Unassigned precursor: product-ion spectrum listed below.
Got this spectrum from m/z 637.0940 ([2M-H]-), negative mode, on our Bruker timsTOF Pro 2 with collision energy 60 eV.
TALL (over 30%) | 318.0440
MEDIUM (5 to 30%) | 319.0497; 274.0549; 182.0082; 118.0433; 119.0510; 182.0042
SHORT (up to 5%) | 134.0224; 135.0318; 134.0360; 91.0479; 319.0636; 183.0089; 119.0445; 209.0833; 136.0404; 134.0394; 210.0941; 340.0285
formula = C15H13NO5S
smiles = N(c1cccc(C(=O)O)c1)S(=O)(=O)c1ccc2c(c1)CCO2
name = 3-(2,3-dihydro-1-benzofuran-5-sulfonamido)benzoic acid
